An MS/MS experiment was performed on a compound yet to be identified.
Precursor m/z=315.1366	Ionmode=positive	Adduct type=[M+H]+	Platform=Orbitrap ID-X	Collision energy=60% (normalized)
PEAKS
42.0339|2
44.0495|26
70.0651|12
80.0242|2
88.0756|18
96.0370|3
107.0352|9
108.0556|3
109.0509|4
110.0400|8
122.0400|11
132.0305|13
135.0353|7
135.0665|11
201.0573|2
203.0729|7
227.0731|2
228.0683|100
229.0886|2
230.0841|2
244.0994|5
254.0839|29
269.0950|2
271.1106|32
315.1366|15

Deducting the [M+H]+ adduct from the precursor gives 315.1366 - 1.0073 = 314.1293 Da.
Candidates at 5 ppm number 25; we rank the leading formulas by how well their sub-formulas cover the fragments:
C15H15FN6O +0.6 ppm, 100%
C18H14N6 +4.2 ppm, 85%
C9H23ClN6O2S +0.5 ppm, 77%
Note: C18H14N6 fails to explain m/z 88.0756, but C15H15FN6O accounts for it as C4H10NO+.
Record: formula C15H15FN6O; mass accuracy +0.6 ppm; RDBE 11; chosen by fragment support.
Here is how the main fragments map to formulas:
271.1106 C13H12FN6+, loss of C2H4O
254.0839 C13H9FN5+, loss of C2H7NO
228.0683 C11H7FN5+, loss of morpholine (C4H9NO)
88.0756 C4H10NO+, loss of C11H6FN5
44.0495 C2H6N+, loss of C13H10FN5O
Fragment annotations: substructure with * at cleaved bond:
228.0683 *c1nc(Nc2ccc(F)cc2)nc2nc[nH]c12
88.0756 *N1CCOCC1
Output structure Fc1ccc(Nc2nc(N3CCOCC3)c3[nH]cnc3n2)cc1, formula C15H15FN6O.
